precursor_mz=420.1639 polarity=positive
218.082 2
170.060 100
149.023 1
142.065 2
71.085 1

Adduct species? [M+H]+
What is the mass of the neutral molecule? 419.1569
Neutral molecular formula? C20H20F3N5O2
What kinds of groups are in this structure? amide; benzene ring; piperidine; trifluoromethyl
SMILES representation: Cn1c(C(F)(F)F)nn(C2CCN(C(=O)c3ccc(-n4cccc4)cc3)CC2)c1=O
Instrument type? Orbitrap ID-X
Collision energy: NCE 30%
